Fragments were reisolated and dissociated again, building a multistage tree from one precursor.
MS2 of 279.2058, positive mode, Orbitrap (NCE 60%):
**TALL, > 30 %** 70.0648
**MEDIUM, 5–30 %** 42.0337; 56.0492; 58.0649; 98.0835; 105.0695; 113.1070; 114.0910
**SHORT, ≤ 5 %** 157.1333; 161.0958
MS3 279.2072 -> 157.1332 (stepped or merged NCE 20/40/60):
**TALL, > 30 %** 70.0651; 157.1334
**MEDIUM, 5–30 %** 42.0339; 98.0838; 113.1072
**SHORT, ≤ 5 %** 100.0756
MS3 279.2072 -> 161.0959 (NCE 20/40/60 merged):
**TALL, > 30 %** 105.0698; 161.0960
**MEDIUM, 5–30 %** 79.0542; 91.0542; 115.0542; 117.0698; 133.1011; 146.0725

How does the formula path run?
C16H27N2O2+ -(C8H10O)-> C8H17N2O+
C16H27N2O2+ -(C5H14N2O)-> C11H13O+
Q: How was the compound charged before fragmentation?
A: [M+H]+
Q: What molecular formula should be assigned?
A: C16H26N2O2
Q: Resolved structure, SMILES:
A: Cc1cccc(OCC(O)CN2CCN(C)CC2)c1C
